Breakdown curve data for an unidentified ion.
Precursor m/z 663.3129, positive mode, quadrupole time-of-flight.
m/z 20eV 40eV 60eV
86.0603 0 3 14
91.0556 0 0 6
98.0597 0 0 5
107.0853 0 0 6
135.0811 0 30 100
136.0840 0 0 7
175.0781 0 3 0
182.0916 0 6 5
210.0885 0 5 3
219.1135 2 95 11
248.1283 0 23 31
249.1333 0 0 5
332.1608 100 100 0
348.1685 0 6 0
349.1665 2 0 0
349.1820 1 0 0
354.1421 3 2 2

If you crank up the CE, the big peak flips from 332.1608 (C17H22N3O4+) to 135.0811 (C9H11O+).
ADDUCT	[2M+H]+
FRAGMENTS	332.1608 C17H22N3O4+; 248.1283 C14H18NO3+; 135.0811 C9H11O+; 86.0603 C4H8NO+
FORMULA	C17H21N3O4
SMILES	CCc1ccc(OCC(=O)N2CCOCC2c2nnc(C)o2)cc1
